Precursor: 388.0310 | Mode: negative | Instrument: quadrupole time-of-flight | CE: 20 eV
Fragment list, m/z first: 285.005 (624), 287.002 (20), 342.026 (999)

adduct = [M+HCOO]-
formula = C13H15BrFN3O2
fragments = 342.026 C13H14BrFN3O2-, 285.005 C11H11BrFN2O-
smiles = CNC(=O)NC1CN(C(=O)c2cc(F)cc(Br)c2C)C1
